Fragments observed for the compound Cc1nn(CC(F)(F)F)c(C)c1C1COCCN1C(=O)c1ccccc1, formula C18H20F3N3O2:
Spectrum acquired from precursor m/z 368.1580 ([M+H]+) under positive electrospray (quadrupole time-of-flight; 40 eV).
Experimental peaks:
> 77.0392;0.13
> 105.0341;1.00
> 148.0761;0.18 [C9H10NO+]
> 179.0796;0.02 [C7H10F3N2+]
> 221.0902;0.16 [C9H12F3N2O+]
